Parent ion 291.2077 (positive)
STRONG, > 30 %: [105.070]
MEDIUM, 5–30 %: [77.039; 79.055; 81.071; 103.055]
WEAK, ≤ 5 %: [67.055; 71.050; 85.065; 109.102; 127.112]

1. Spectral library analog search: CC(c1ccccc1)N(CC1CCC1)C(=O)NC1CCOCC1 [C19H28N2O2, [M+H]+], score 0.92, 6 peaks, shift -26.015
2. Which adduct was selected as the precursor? [M+H]+
3. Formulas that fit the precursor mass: C15H31O3P (-2.3 ppm), C17H26N2O2 (+3.4 ppm), C10H23FN8O (+8.7 ppm), C12H24F2N6 (-9.1 ppm); 9 CHNOPSFCl formulas within 10 ppm
4. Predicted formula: C17H26N2O2
5. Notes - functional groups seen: urea; benzene ring
6. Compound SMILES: Cc1ccccc1CNC(=O)NCCCC1CCCCO1
7. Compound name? 3-[(2-methylphenyl)methyl]-1-[3-(oxan-2-yl)propyl]urea
8. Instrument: Bruker timsTOF Pro 2
9. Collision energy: 60 eV
10. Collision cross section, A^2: 169.7
